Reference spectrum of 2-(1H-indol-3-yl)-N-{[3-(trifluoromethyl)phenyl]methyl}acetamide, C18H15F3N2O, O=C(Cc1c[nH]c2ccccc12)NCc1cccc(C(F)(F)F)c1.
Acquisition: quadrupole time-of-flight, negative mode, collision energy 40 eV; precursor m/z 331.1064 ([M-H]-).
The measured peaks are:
116.051:193[C8H6N-] 128.051:428[C9H6N-] 130.067:670[C9H8N-] 145.027:999[C7H4F3-] 159.042:34[C8H6F3-] 331.108:132[C18H14F3N2O-]
